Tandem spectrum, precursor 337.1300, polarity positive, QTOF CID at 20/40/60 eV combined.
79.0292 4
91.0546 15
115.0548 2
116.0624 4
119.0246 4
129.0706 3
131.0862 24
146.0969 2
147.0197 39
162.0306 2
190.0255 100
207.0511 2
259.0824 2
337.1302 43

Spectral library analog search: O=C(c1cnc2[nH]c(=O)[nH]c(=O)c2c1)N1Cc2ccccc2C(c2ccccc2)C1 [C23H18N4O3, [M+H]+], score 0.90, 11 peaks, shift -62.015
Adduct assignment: [M+H]+
What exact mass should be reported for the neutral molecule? 336.1222
Formula: C18H16N4O3
What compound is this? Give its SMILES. O=C(c1cnc2[nH]c(=O)[nH]c(=O)c2c1)N1CCCC1c1ccccc1
